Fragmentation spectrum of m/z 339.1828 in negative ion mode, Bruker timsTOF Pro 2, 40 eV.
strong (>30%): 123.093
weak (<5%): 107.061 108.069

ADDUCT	[M-H]-
FORMULA	C19H24N4O2
SMILES	Cc1n[nH]c(C(C)C)c1C(=O)NCc1ccc(C(=O)NC2CC2)cc1
